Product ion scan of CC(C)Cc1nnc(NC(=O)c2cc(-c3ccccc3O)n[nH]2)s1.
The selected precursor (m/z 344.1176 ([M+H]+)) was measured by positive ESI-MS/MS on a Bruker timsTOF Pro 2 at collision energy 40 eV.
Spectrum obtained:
Large, above 30% of base peak	187.051
Medium, 5-30%	131.049; 132.045; 158.076
CCS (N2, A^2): 185.1
